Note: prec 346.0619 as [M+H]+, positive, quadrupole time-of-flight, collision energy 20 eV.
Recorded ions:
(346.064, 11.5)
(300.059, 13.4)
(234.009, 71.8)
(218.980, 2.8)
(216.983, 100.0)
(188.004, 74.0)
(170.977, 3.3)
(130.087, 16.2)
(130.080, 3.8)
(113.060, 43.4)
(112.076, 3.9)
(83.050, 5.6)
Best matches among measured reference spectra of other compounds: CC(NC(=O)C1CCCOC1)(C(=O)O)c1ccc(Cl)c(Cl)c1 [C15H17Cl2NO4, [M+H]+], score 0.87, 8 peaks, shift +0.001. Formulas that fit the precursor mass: C15H17Cl2NO4 (+3.4 ppm), C9H17FN3O6PS (-3.9 ppm), C13H19Cl2F2NOS (+4.0 ppm), C17H13FNO4P (-5.8 ppm); 106 CHNOPSFCl formulas within 10 ppm. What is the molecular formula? C15H17Cl2NO4. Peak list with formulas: 300.059 C14H16Cl2NO2+; 234.009 C9H10Cl2NO2+; 216.983 C9H7Cl2O2+; 188.004 C8H8Cl2N+; 130.087 C6H12NO2+; 113.060 C6H9O2+; 112.076 C6H10NO+; 83.050 C5H7O+. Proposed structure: c1c(C(C)(NC(=O)C2COC(C)C2)C(=O)O)ccc(Cl)c1Cl. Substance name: 2-(3,4-dichlorophenyl)-2-[(5-methyloxolan-3-yl)formamido]propanoic acid.
